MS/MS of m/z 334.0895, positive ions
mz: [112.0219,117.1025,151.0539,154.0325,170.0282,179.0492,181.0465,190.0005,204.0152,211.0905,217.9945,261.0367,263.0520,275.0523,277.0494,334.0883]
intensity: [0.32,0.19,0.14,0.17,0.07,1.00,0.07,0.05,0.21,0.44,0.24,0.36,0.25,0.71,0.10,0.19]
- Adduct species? [M+H]+
- Which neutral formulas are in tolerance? C20H15NO2S (-0.4 ppm), C12H19N3O4S2 (+1.6 ppm), C15H10F3N5O (-4.6 ppm), C9H18ClF2N5O2S (-4.7 ppm); 76 CHNOPSFCl formulas within 10 ppm
- Neutral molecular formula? C12H19N3O4S2
- Give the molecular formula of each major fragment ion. 275.0523 C10H15N2O3S2+, 263.0520 C9H15N2O3S2+, 261.0367 C9H13N2O3S2+, 217.9945 C7H8NO3S2+, 204.0152 C7H10NO2S2+, 179.0492 C5H11N2O3S+, 117.1025 C5H13N2O+, 112.0219 C5H6NS+
- Note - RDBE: 5
- Suggested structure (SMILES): CC(=O)NCc1ccc(S(=O)(=O)N(C)CC(=O)N(C)C)s1
- Which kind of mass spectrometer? Bruker timsTOF Pro 2
- Which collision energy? 20 eV
- CCS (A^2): 167.2
